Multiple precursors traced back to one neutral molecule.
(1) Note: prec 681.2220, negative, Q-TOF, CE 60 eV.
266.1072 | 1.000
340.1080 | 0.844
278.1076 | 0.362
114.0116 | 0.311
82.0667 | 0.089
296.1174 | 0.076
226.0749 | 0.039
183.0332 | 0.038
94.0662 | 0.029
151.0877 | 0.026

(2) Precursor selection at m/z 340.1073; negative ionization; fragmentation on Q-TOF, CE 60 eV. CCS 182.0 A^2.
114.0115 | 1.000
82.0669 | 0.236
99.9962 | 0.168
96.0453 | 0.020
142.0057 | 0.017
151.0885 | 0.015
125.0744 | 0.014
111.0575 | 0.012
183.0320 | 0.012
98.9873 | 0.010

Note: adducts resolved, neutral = 341.1146 from 681.2220 as [2M-H]-, 341.1146 from 340.1073 as [M-H]-.
{"formula": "C15H20ClN3O4", "fragments": "from the [M-H]- precursor, 114.0115 C5H5ClN-, 99.9962 C4H3ClN-, 82.0669 C5H8N-", "smiles": "Cn1cc(Cl)cc1C(=O)N1CCN(C2(C(=O)O)CCOC2)CC1"}
